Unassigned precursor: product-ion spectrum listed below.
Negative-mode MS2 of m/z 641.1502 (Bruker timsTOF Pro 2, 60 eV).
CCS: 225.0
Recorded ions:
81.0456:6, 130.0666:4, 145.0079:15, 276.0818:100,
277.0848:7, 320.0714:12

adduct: [2M-H]-
formula: C14H15N3O4S
smiles: Cn1ccc(S(=O)(=O)N2CC(CC(=O)O)c3ccccc32)n1
